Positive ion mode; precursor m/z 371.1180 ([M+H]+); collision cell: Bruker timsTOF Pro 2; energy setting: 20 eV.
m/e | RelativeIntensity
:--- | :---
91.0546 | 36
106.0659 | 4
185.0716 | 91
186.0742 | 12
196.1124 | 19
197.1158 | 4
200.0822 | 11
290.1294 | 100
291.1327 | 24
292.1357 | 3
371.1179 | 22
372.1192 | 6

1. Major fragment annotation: 290.1294 C18H16N3O+; 200.0822 C11H10N3O+; 185.0716 C11H9N2O+; 106.0659 C7H8N+; 91.0546 C7H7+
2. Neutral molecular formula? C18H18N4O3S
3. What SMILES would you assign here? N(C(=O)c1cnn(Cc2ccccc2)c1)c1ccc(CS(N)(=O)=O)cc1
